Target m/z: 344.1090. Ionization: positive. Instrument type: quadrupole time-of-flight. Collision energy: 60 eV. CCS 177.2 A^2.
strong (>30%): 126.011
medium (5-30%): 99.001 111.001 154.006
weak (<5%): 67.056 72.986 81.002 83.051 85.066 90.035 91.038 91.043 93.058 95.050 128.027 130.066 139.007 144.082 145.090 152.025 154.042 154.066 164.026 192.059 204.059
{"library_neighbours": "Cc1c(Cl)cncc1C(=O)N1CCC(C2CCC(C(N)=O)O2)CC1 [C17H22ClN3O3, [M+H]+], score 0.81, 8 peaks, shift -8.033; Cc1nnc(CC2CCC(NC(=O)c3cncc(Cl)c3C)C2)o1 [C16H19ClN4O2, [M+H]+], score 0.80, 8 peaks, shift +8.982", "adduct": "[M+H]+", "candidate_formulas": "C13H17N3O8 (+0.5 ppm), C16H22ClNO3S (+2.4 ppm), C11H22NO9P (-4.4 ppm), C12H20F2NO6P (+6.1 ppm); 74 CHNOPSFCl formulas within 10 ppm", "formula": "C16H22ClNO3S", "fragments": "154.042 C8H9ClN+; 154.006 C7H5ClNO+; 126.011 C6H5ClN+; 111.001 C6H4Cl+; 83.051 C5H7O+", "smiles": "CC(C)N(C(=O)CC1(CS(C)(=O)=O)CC1)c1ccc(Cl)cc1"}
